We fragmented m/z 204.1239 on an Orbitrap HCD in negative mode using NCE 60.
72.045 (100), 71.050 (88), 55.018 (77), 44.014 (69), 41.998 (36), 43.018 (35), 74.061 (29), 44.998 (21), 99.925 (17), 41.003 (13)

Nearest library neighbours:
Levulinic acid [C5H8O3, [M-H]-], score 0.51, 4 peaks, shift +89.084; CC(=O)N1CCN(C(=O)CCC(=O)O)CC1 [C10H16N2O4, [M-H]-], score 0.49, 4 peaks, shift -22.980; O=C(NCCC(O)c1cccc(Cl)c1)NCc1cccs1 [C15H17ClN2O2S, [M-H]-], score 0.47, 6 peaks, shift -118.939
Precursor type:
[M-H]-
Neutral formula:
C9H19NO4
Identify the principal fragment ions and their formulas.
72.045 C3H6NO-, 71.050 C4H7O-, 55.018 C3H3O-
Classification:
Lipids and lipid-like molecules > Fatty Acyls > Fatty amides
Report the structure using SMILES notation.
CC(C)(CO)C(O)C(=O)NCCCO
